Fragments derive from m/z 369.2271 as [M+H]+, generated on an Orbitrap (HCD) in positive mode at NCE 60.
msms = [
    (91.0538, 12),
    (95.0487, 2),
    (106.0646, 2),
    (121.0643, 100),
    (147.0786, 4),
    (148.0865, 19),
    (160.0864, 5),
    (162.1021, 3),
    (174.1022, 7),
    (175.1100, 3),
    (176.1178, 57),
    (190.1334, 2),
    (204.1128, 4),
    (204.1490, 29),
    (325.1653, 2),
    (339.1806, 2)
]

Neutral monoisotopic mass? 368.2212. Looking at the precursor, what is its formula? C21H29N4O2+. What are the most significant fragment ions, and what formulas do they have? 204.1490 C12H18N3+, 204.1128 C11H14N3O+, 176.1178 C10H14N3+, 174.1022 C10H12N3+, 160.0864 C9H10N3+, 148.0865 C8H10N3+, 121.0643 C8H9O+, 91.0538 C7H7+. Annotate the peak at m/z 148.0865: C8H10N3+. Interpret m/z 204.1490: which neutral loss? C9H11NO2. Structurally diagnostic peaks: 91.0538 = benzyl/tropylium. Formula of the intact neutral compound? C21H28N4O2. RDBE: 10. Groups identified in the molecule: amide; methoxy; aniline nitrogen; benzene ring; pyrimidine. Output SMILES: CCN(CC)c1ncc2c(n1)CCC(C(=O)NCc1cccc(OC)c1)C2. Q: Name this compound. 2-(DIETHYLAMINO)-N-[(3-METHOXYPHENYL)METHYL]-5,6,7,8-TETRAHYDROQUINAZOLINE-6-CARBOXAMIDE.
